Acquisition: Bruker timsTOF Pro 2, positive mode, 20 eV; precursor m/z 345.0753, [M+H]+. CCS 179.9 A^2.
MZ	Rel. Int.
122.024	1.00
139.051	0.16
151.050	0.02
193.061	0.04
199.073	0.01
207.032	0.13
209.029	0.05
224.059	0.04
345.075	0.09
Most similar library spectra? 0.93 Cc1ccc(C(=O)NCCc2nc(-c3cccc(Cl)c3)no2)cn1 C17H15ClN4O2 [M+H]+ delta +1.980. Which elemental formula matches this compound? C16H13ClN4O3. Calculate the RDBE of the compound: 12. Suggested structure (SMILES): O=C(NCCc1nc(-c2cccc(Cl)c2)no1)c1ccc(O)nc1.
